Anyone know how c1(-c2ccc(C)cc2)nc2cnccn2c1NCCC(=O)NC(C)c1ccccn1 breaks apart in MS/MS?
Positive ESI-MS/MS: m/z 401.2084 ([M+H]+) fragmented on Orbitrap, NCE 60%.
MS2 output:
{"ions": [[198.1024, 100], [237.1135, 98], [106.0648, 92], [97.0393, 59], [106.0396, 47], [196.0867, 43], [79.0288, 17], [221.0821, 15], [132.0804, 14], [124.0502, 13], [209.0947, 12], [222.0901, 12], [224.1059, 10], [210.1025, 9], [235.0979, 7], [225.1134, 6]]}
